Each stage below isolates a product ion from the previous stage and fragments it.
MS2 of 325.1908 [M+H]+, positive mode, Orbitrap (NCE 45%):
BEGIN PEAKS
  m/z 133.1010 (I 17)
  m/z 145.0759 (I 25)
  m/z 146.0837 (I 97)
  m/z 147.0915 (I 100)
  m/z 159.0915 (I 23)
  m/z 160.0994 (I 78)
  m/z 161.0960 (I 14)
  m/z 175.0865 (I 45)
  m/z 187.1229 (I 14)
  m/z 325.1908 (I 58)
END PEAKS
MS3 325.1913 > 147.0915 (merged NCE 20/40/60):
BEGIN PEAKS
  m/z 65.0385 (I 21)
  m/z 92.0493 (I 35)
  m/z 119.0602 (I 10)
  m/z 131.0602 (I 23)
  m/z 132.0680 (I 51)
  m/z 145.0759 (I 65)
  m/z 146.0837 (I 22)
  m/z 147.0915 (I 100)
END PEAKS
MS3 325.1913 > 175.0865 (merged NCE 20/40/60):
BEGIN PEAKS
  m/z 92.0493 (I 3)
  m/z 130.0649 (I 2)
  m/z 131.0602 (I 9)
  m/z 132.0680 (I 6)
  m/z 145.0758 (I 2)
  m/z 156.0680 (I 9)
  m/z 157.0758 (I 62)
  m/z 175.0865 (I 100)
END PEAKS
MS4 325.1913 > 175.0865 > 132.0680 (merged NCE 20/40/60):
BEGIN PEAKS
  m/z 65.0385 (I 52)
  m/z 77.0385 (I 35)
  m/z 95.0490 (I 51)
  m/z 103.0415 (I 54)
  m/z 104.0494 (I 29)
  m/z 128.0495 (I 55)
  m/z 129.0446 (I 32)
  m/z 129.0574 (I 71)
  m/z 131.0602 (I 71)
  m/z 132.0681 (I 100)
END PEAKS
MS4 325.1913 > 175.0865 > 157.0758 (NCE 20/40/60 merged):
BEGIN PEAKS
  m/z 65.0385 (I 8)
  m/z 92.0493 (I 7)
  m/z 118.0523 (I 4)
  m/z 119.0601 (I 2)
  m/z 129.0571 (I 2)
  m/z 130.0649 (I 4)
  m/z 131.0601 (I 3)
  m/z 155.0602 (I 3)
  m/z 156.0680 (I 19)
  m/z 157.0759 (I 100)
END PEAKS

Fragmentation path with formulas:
C20H25N2O2+ -(C11H14O2)-> C9H11N2+
C20H25N2O2+ -(C10H14O)-> C10H11N2O+ -(C2H3O)-> C8H8N2+
C20H25N2O2+ -(C10H14O)-> C10H11N2O+ -(H2O)-> C10H9N2+
1. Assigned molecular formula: C20H24N2O2
2. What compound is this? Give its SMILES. c12ccccc1nc(CC)n2CC(O)COc1ccc(C)c(C)c1
